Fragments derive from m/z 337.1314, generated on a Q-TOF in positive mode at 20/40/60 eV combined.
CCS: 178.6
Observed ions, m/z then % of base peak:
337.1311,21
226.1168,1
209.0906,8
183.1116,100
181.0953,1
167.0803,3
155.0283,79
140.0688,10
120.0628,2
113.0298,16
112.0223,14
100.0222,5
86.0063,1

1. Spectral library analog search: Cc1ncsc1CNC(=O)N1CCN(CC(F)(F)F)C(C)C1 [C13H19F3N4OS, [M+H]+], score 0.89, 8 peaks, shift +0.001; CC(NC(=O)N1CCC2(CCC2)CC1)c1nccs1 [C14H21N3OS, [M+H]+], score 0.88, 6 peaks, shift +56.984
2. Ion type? [M+H]+
3. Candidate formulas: C10H20F4N4O2S (-0.6 ppm), C13H19F3N4OS (+2.8 ppm), C15H25FO3S2 (+3.6 ppm), C17H21ClF4 (-7.9 ppm), C14H20F3N2O2P (+8.0 ppm); 65 CHNOPSFCl formulas within 10 ppm
4. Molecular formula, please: C13H19F3N4OS
5. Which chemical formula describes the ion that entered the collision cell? C13H20F3N4OS+
6. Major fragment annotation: 209.0906 C8H12F3N2O+, 183.1116 C7H14F3N2+, 140.0688 C5H9F3N+
7. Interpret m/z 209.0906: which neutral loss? C5H8N2S
8. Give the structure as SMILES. Cc1ncc(CNC(=O)N2CCN(C(C)C(F)(F)F)CC2)s1
